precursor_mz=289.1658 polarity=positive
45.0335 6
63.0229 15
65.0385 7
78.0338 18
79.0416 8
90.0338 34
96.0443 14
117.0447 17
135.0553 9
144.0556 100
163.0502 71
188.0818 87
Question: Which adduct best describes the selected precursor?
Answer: [M+H]+
Question: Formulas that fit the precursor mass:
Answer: C15H20N4O2 (-0.4 ppm), C12H24ClF3N2 (+1.8 ppm), C10H20F4N4O (+4.2 ppm), C8H17FN10O (+5.0 ppm); 11 CHNOPSFCl formulas within 5 ppm
Question: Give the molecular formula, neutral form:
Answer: C15H20N4O2
Question: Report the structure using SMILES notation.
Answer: CC1COCCN1CCNC(=O)c1cn2ccccc2n1
Question: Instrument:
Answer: Orbitrap ID-X, MSn scans merged into one pseudo-MS2
Question: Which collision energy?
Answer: stepped or merged NCE 20/30/40/60
